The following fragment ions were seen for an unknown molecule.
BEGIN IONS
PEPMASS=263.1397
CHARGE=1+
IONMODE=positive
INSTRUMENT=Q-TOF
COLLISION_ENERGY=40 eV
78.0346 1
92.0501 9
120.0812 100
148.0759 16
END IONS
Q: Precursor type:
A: [M+H]+
Q: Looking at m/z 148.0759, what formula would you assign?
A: C9H10NO+
Q: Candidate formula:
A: C14H18N2O3
Q: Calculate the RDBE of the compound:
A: 7
Q: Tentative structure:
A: O=C(O)C1CCCN1C(=O)CCCc1ccccn1
Q: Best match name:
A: (2R)-1-[4-(pyridin-2-yl)butanoyl]pyrrolidine-2-carboxylic acid
